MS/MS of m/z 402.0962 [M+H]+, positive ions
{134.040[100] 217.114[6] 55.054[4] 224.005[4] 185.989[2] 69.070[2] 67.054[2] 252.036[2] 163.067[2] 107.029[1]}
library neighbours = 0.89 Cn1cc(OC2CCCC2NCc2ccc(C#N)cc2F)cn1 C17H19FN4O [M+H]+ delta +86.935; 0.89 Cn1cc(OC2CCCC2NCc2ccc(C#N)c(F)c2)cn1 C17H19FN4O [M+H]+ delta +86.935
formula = C19H17ClFN5S
groups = tertiary amine, nitrile, benzene ring, piperidine, thiophene, pyrimidine, aryl fluoride
smiles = N#Cc1cc(CN2CCC(Nc3ncnc4sc(Cl)cc34)CC2)ccc1F
instrument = Orbitrap ID-X
collision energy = NCE 60%
